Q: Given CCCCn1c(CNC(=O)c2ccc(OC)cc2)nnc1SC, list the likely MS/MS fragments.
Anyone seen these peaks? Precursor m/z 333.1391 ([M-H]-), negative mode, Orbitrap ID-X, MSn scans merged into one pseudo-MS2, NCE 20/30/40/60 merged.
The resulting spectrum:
40.007: 7
41.014: 37
41.998: 41 "CNO-"
55.030: 11
57.976: 4
92.027: 4 "C6H4O-"
95.061: 6
97.077: 80
114.013: 5 "C3H4N3S-"
127.008: 6
144.024: 10
150.056: 35 "C8H8NO2-"
262.053: 4 "C11H10N4O2S-"
277.076: 100 "C12H13N4O2S-"
333.139: 60 "C16H21N4O2S-"
